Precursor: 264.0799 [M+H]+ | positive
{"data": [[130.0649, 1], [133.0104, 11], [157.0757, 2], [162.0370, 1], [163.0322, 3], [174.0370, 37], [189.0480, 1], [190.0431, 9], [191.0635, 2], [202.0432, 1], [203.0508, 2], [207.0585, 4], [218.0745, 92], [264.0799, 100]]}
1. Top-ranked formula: C12H13N3O2S
2. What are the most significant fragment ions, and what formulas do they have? 218.0745 C11H12N3S+; 190.0431 C9H8N3S+; 174.0370 C10H8NS+
3. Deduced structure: O=C(O)CNc1ncnc2sc3c(c12)CCCC3
4. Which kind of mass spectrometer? Orbitrap ID-X
5. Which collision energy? stepped or merged NCE 20/45/60
